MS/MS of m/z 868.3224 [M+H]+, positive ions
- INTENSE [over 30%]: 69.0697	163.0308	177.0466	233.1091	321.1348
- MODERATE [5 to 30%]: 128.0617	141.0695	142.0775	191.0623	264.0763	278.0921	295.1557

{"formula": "C45H50ClN7O7S", "fragments": "233.1091 C15H18Cl+; 69.0697 C5H9+", "diagnostic_ions": "69.0697 = prenyl cation", "groups": "amide; tertiary amine; aniline nitrogen; nitro; sulfonamide; benzene ring; pyridine", "name": "Venetoclax", "smiles": "CC1(C)CCC(CN2CCN(c3ccc(C(=O)NS(=O)(=O)c4ccc(NCC5CCOCC5)c([N+](=O)[O-])c4)c(Oc4cnc5[nH]ccc5c4)c3)CC2)=C(c2ccc(Cl)cc2)C1", "instrument": "Orbitrap ID-X", "collision_energy": "merged NCE 20/30/60"}
